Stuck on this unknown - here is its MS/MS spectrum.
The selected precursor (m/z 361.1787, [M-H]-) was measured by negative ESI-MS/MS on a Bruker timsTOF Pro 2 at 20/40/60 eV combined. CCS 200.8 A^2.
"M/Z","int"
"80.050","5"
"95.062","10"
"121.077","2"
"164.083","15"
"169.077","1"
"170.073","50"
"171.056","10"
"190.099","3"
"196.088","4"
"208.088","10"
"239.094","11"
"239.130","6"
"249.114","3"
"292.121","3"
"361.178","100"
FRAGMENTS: 239.130 C14H15N4-, 239.094 C13H11N4O-, 208.088 C13H10N3-, 196.088 C12H10N3-, 170.073 C10H8N3-, 164.083 C8H10N3O-, 95.062 C5H7N2-, 80.050 C5H6N-
FORMULA: C20H22N6O
RDBE: 13
GROUPS: amide; aniline nitrogen; benzene ring; piperazine; pyrazole; pyrimidine
SMILES: Cc1[nH]nc(C(=O)N2CCN(c3ccnc(-c4ccccc4)n3)CC2)c1C
